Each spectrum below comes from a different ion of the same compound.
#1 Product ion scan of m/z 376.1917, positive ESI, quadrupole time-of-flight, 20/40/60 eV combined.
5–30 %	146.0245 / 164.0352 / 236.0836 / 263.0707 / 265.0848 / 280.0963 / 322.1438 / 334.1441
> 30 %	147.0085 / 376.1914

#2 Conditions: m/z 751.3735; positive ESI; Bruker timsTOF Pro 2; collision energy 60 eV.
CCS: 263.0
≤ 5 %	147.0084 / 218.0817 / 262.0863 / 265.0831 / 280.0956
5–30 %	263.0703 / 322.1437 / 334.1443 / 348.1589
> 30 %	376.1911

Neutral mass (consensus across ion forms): 375.1844 from 376.1917 as [M+H]+, 375.1831 from 751.3735 as [2M+H]+
Formula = C24H25NO3
Fragments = from the [M+H]+ precursor, 334.1441 C21H20NO3+; 322.1438 C20H20NO3+; 280.0963 C17H14NO3+; 263.0707 C17H11O3+; 236.0836 C16H12O2+
Smiles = Cc1c(-c2ccccc2)oc2c(C(=O)N(C(C)C)C3CCC3)cccc2c1=O
Name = N-cyclobutyl-3-methyl-4-oxo-2-phenyl-N-(propan-2-yl)-4H-chromene-8-carboxamide
